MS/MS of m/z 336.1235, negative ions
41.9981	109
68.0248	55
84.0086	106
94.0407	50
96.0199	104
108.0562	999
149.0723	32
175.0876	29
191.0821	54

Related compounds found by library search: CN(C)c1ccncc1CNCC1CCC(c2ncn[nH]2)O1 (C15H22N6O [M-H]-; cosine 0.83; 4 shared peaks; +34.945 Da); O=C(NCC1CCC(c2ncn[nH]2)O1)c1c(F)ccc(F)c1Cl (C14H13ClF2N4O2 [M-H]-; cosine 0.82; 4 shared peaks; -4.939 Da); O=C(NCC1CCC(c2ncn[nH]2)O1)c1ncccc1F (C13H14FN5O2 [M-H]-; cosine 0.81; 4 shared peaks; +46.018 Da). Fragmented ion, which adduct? [M+Cl]-. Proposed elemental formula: C15H19N5O2. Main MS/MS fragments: 108.0562 C5H6N3-; 96.0199 C3H2N3O-; 84.0086 C3H2NO2-; 68.0248 C2H2N3-; 41.9981 CNO-. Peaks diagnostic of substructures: 41.9981 = cyanate. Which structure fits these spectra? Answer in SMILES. CCc1cnccc1C(=O)NCC1CCC(c2ncn[nH]2)O1. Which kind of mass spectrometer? Orbitrap ID-X. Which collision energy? NCE 60%.
